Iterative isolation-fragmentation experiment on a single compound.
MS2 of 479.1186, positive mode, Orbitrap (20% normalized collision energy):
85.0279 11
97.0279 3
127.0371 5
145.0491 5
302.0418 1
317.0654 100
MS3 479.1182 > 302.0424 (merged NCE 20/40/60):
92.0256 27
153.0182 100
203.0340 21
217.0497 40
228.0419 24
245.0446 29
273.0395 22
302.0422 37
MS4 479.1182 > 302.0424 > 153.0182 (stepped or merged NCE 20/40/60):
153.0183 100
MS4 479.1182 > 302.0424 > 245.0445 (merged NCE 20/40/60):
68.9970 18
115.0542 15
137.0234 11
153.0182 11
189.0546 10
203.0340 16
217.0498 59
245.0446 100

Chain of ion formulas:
C22H23O12+ -(C7H13O5)-> C15H10O7+
1. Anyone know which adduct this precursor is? [M+H]+
2. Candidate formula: C22H22O12
3. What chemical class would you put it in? Flavonoid glycosides
4. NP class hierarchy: Shikimates and Phenylpropanoids / Flavonoids
5. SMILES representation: COc1cc(-c2oc3cc(O)cc(O)c3c(=O)c2OC2OC(CO)C(O)C(O)C2O)ccc1O
6. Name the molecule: isorhamnetin-3-O-glucoside
